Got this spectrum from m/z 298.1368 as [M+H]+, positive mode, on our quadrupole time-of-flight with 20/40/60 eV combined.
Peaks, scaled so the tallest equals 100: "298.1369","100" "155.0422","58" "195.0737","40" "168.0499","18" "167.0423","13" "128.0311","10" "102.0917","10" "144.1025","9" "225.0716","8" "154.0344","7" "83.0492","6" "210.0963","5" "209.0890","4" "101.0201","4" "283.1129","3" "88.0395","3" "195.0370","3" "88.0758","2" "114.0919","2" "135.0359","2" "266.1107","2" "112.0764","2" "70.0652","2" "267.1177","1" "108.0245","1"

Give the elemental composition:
C14H17F2N3O2
Q: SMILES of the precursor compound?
CON(C)C(=O)C(C(C)C)n1cnc2cc(F)c(F)cc21
Q: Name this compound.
2-(5,6-difluoro-1H-1,3-benzodiazol-1-yl)-N-methoxy-N,3-dimethylbutanamide
